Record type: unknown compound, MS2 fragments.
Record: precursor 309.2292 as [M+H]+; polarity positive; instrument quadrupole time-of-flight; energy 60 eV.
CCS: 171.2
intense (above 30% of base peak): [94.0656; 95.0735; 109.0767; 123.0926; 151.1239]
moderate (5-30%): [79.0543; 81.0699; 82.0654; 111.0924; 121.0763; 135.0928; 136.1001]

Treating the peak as [M+H]+ leaves a neutral of 309.2292 - 1.0073 = 308.2219 Da.
10 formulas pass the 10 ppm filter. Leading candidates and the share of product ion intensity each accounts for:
C9H28N10S 0.0 ppm, 23%
C13H29FN4O3 -1.4 ppm, 8%
C16H28N4O2 +2.3 ppm, 100%
C9H25FN10O +7.3 ppm, 28%
C11H26F2N8 -9.5 ppm, 28%
Taking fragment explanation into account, C16H28N4O2 ranks highest (+2.3 ppm; RDBE 5).
Top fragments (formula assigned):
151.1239 C9H15N2+, loss of C7H14N2O2
123.0926 C7H11N2+, loss of C9H18N2O2
109.0767 C6H9N2+, loss of C10H20N2O2
95.0735 C6H9N+, loss of C10H20N3O2
94.0656 C6H8N+, loss of C10H21N3O2
Candidate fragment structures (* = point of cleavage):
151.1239 *C(C)Cc1c(C)nn(C)c1C
123.0926 *Cc1c(C)nn(C)c1C
109.0767 *c1c(C)nn(C)c1C
95.0735 *NC1CCCCC1*
The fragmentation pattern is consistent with Cc1nn(C)c(C)c1CC(C)NC(=O)NC1CCCCC1O, formula C16H28N4O2.
